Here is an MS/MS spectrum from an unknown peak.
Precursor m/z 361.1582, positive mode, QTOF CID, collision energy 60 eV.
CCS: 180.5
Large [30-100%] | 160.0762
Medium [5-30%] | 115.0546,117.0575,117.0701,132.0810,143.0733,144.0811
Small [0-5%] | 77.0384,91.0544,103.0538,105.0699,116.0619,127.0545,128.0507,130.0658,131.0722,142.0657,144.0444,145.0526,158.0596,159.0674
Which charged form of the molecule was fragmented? [M+H]+
Formula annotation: C19H24N2O3S
Best-matching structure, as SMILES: O=S(=O)(c1c(C)n(C)c2ccccc12)N1CC2(CCCO2)C1C1CC1
What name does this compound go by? 3-({1-cyclopropyl-5-oxa-2-azaspiro[3.4]octan-2-yl}sulfonyl)-1,2-dimethyl-1H-indole
